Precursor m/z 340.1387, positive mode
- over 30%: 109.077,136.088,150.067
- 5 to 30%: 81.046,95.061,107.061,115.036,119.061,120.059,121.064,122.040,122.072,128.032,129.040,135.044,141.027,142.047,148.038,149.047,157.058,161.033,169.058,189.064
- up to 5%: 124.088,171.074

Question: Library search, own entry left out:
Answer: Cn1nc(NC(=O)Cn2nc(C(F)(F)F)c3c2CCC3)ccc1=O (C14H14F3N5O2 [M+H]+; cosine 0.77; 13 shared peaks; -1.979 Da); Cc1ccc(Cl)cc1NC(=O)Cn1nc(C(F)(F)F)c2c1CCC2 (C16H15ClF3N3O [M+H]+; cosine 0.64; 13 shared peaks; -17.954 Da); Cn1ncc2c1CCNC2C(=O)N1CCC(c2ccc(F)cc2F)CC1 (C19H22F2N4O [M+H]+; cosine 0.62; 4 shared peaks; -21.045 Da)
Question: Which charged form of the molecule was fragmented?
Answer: [M+H]+
Question: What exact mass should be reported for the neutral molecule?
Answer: 339.1307
Question: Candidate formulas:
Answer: C15H16F3N5O (+2.1 ppm), C12H17N7O5 (+6.8 ppm), C14H26FNO3S2 (-7.0 ppm), C15H22N3O4P (-9.9 ppm); 49 CHNOPSFCl formulas within 10 ppm
Question: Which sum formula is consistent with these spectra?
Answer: C15H16F3N5O
Question: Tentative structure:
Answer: CCc1ncc(NC(=O)Cn2nc(C(F)(F)F)c3c2CCC3)cn1
Question: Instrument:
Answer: Bruker timsTOF Pro 2
Question: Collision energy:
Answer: 60 eV
Question: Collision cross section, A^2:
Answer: 181.4
